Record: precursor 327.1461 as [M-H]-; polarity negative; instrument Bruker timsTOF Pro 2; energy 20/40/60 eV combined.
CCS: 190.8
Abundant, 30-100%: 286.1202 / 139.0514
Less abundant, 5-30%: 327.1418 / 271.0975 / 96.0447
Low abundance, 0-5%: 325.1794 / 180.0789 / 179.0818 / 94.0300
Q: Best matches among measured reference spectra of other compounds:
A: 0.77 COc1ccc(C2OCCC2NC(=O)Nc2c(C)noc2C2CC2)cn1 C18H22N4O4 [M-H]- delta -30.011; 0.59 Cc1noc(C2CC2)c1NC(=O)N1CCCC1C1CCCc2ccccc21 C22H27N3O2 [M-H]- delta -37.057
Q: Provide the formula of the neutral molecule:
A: C17H20N4O3
Q: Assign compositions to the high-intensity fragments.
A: 286.1202 C15H16N3O3-, 139.0514 C6H7N2O2-, 96.0447 C5H6NO-
Q: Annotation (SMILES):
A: o1nc(C)c(NC(=O)NC2CCOC2c2ccncc2)c1C1CC1
